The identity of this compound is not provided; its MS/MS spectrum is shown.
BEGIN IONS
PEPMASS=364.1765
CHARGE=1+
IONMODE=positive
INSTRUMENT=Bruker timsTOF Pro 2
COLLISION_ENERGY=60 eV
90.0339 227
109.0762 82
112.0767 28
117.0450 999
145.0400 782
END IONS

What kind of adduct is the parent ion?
[M+H]+
What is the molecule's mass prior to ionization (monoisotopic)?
363.1695
What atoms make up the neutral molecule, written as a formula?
C20H21N5O2
Assigned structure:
Cc1ccc(NC(=O)C2CCN(C(=O)c3ccc4[nH]cnc4c3)CC2)nc1
